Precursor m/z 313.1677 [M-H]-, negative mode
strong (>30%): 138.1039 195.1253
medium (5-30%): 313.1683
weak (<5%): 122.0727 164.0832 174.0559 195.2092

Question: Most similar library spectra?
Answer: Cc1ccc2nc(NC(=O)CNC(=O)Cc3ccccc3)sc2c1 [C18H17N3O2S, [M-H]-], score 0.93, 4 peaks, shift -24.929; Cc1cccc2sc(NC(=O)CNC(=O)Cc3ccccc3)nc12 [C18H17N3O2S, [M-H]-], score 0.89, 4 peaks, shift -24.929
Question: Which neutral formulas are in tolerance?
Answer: C12H25F3N4S (-0.7 ppm), C17H22N4O2 (+2.2 ppm), C11H24F2N4O4 (-5.0 ppm), C14H28F2O3S (+7.2 ppm); 27 CHNOPSFCl formulas within 10 ppm
Question: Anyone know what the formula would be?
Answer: C17H22N4O2
Question: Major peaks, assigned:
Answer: 195.1253 C9H15N4O-, 138.1039 C7H12N3-
Question: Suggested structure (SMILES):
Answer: CC(C)(C)c1cc(NC(=O)CNC(=O)Cc2ccccc2)[nH]n1
Question: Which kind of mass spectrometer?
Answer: Bruker timsTOF Pro 2
Question: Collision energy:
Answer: stepped 20/40/60 eV
Question: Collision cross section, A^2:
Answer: 187.5
